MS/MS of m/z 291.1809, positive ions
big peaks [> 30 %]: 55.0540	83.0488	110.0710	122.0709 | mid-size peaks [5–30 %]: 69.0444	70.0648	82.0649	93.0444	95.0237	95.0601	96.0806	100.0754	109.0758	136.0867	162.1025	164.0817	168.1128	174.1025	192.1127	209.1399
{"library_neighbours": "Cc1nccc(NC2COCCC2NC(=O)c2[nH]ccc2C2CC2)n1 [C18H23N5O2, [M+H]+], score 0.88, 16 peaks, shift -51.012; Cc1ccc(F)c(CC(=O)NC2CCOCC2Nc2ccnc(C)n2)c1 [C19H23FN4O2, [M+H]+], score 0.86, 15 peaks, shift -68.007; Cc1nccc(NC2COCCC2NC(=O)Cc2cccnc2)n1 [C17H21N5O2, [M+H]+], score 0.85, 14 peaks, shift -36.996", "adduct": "[M+H]+", "formula": "C15H22N4O2", "precursor_ion": "C15H23N4O2+", "smiles": "Cc1nccc(NC2COCCC2NC(=O)C2CC2C)n1", "instrument": "Orbitrap ID-X", "collision_energy": "NCE 60%"}
